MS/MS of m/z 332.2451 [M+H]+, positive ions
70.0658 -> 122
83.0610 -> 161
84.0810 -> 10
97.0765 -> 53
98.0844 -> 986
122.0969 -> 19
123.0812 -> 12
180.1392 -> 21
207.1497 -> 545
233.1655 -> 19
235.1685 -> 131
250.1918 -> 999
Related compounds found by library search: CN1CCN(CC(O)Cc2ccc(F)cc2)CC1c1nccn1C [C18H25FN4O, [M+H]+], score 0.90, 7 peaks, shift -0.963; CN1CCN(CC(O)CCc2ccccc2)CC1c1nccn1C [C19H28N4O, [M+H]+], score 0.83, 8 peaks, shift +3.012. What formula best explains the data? C18H29N5O. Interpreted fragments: 250.1918 C14H24N3O+; 207.1497 C12H19N2O+; 98.0844 C5H10N2+. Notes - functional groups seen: tertiary amine, nitrile, piperazine, imidazole. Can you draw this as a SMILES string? CN1CCN(CCCC2(C#N)CCOCC2)CC1c1nccn1C. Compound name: 4-{3-[4-methyl-3-(1-methyl-1H-imidazol-2-yl)piperazin-1-yl]propyl}oxane-4-carbonitrile. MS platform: Bruker timsTOF Pro 2. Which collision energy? 40 eV. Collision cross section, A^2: 179.9.
